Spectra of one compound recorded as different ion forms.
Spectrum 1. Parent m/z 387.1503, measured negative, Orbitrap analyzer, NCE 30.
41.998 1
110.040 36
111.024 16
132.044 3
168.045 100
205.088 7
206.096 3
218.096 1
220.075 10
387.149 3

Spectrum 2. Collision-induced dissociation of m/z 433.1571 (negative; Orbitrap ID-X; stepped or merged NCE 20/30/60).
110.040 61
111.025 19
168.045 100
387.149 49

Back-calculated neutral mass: 388.1576 from 387.1503 as [M-H]-; 388.1589 from 433.1571 as [M+HCOO]-.
What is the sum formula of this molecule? C24H21FN2O2
Which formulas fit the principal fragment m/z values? from the [M-H]- precursor, 206.096 C15H12N-; 205.088 C15H11N-
Annotation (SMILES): c1cccc2[nH]cc(C(CNC(=O)COc3ccc(F)cc3)c3ccccc3)c12
